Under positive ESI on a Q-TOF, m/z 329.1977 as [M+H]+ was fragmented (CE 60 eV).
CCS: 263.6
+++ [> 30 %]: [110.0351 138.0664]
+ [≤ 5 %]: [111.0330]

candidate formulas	C18H24N4O2 (+1.5 ppm), C16H29N2O3P (-3.5 ppm), C18H29FO2S (+9.7 ppm); 30 CHNOPSFCl formulas within 10 ppm
formula	C18H24N4O2
smiles	CCn1nc(C)c(C(=O)N2CC(c3ccccc3)OCC2(C)C)n1
